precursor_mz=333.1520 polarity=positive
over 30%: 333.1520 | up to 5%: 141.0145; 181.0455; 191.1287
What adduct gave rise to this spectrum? [M+H]+
Monoisotopic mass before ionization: 332.1449
What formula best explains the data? C17H18F2N4O
Q: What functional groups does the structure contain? amide; benzene ring; piperidine; aryl fluoride
Connectivity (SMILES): C1(n2cnnc2C2CCN(C(=O)c3cc(F)cc(F)c3)CC2)CC1
Which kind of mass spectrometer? Orbitrap ID-X
Which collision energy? NCE 20%
